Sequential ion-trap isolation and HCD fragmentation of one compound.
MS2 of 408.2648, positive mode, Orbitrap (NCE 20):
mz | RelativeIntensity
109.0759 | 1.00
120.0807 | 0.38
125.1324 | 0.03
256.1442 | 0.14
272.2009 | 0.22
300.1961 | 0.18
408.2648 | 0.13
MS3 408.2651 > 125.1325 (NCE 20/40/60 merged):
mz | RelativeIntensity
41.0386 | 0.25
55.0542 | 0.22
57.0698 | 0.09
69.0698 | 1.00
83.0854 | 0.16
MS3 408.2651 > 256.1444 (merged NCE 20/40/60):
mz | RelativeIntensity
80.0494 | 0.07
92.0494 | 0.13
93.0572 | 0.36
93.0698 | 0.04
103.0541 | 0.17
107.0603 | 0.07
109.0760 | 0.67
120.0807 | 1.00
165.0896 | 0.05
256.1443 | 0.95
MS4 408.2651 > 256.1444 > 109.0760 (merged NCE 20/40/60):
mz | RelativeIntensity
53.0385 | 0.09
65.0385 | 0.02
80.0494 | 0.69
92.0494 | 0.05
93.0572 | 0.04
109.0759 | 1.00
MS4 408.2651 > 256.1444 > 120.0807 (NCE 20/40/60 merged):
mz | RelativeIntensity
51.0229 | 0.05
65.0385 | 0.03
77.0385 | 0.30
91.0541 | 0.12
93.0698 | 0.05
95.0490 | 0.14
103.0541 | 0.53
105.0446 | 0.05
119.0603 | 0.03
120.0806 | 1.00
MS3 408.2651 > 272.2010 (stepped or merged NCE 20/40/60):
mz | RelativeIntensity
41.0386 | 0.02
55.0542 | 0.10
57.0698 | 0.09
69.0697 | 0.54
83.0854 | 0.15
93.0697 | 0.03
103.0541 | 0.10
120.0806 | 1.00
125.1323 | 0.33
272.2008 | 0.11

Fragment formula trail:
C25H34N3O2+ -(C16H17N3O2)-> C9H17+
C25H34N3O2+ -(C10H16O)-> C15H18N3O+ -(C9H9NO)-> C6H9N2+
C25H34N3O2+ -(C10H16O)-> C15H18N3O+ -(C7H8N2O)-> C8H10N+
C25H34N3O2+ -(C7H8N2O)-> C18H26NO+
1. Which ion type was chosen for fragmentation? [M+H]+
2. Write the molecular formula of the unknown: C25H33N3O2
3. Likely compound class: Carboxylic acids and derivatives
4. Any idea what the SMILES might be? n1cccc(CNC(=O)C(Cc2ccccc2)NC(=O)C2CCC(C(C)C)CC2)c1
5. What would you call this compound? trans-N-[(2R)-1-oxo-3-phenyl-1-(pyridin-3-ylmethylamino)propan-2-yl]-4-propan-2-ylcyclohexane-1-carboxamide
